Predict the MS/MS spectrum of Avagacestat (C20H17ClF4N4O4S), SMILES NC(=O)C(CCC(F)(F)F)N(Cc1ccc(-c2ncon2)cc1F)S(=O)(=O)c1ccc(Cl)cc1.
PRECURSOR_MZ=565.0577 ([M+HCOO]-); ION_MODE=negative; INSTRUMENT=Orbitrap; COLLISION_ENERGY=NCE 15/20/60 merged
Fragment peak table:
- abundant, over 30%: 174.9625
- less abundant, 5 to 30%: 111.0004
- low abundance, up to 5%: 126.9954
